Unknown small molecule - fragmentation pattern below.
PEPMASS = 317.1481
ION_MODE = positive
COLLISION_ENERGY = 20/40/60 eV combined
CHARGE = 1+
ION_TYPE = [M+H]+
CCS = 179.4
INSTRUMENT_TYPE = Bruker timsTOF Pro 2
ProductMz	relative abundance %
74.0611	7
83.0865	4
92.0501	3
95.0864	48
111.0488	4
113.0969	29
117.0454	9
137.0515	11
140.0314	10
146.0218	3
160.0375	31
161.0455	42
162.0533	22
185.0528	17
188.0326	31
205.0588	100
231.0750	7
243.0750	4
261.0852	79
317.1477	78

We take [M+H]+, so the intact neutral weighs 317.1481 - 1.0073 = 316.1408 Da.
Of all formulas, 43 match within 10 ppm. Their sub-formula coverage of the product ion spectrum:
C10H17FN8O3 +0.2 ppm, 91%
C15H19F3N2O2 +3.0 ppm, 100%
C13H16N8O2 +3.8 ppm, 97%
C17H20N2O4 -4.7 ppm, 91%
C13H24N4OS2 +5.3 ppm, 95%
Chosen: C15H19F3N2O2. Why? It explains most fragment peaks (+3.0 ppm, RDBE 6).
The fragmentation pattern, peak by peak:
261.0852 C11H12F3N2O2+, loss of C4H8
205.0588 C8H8F3N2O+, loss of C7H12O
188.0326 C8H5F3NO+, loss of C7H15NO
161.0455 C7H6F3N+, loss of C8H14NO2
95.0864 C7H11+, loss of C8H9F3N2O2
Annotation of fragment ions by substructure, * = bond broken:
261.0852 *OCCC(*)NC(=O)Cc1cnccc1C(F)(F)F
205.0588 *NC(=O)Cc1cnccc1C(F)(F)F
188.0326 *C(=O)Cc1cnccc1C(F)(F)F
161.0455 *Cc1cnccc1C(F)(F)F
The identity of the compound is CC1(C)CC(NC(=O)Cc2cnccc2C(F)(F)F)CCO1, formula C15H19F3N2O2.
